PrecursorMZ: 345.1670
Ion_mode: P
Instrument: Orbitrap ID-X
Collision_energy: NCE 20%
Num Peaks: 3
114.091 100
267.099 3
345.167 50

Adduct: [M+H]+
Candidate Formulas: C16H20N6O3 (+0.1 ppm), C14H29ClO7 (-1.3 ppm), C9H26ClN8O2P (-2.2 ppm), C10H26Cl2N8O (-2.7 ppm), C10H21N10O2P (+3.1 ppm); 30 CHNOPSFCl formulas within 5 ppm
Formula: C16H20N6O3
Smiles: NC(=O)c1ccc(C(=O)Nc2cnn(CCN3CCOCC3)c2)nc1
